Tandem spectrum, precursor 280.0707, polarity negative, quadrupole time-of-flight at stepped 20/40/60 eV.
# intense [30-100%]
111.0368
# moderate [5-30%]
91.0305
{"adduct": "[M-H]-", "candidate_formulas": "C8H16FN5OS2 (-0.2 ppm), C13H10F3N3O (+1.4 ppm), C12H21Cl2NS (+2.8 ppm), C12H15ClF3NO (-5.2 ppm), C16H9F2N3 (+5.4 ppm); 32 CHNOPSFCl formulas within 10 ppm", "formula": "C13H10F3N3O", "precursor_ion": "C13H9F3N3O-", "fragments": "111.0368 C5H4FN2-; 91.0305 C5H3N2-", "smiles": "O=C(NCc1cc(F)ccc1F)Nc1ccncc1F"}
